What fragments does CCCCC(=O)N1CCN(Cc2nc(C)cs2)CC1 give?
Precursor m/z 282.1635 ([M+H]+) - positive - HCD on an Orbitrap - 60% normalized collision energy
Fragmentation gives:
DOMINANT (over 30%): 99.091 [C5H11N2+]
INTERMEDIATE (5 to 30%): 183.149 [C10H19N2O+] 128.107 [C7H14NO+] 112.021 [C5H6NS+] 85.064 [C5H9O+] 70.065 [C4H8N+] 57.070 [C4H9+] 56.049 [C3H6N+]
MINOR (up to 5%): 154.122 [C9H16NO+] 84.068 [C4H8N2+] 82.065 [C5H8N+] 72.002 58.065 [C3H8N+] 44.049 [C2H6N+]
